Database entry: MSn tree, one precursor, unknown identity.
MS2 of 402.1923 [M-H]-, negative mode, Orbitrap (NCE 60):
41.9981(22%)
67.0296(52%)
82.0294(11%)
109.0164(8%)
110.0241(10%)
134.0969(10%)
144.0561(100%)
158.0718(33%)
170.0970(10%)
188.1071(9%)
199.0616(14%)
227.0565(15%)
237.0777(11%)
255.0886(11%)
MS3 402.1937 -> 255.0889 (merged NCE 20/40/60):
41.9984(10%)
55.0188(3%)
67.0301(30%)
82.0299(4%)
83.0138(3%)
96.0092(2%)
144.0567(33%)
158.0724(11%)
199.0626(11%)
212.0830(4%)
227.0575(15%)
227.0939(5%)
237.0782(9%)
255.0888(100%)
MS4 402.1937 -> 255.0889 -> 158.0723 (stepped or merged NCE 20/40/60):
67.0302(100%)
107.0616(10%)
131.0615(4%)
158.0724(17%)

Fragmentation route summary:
C23H24N5O2- -(C10H13N)-> C13H11N4O2- -(C4H3NO2)-> C9H8N3-
Formula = C23H25N5O2
Smiles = Cc1cc(C)c(N2CC(C(=O)NCc3ccnc(-n4ccnc4)c3)CC2=O)c(C)c1
